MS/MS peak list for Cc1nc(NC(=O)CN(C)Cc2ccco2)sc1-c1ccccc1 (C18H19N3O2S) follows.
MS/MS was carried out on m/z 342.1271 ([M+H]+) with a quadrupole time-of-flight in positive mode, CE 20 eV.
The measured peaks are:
81.0336,100 124.0762,90 152.0712,29 191.0645,43 193.0618,2 203.0638,9 217.0444,4 231.0582,7 260.0854,17 261.0931,19 262.1007,8 271.0902,16 274.1008,9 311.0845,6 324.1160,2 342.1278,87
CCS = 185.4
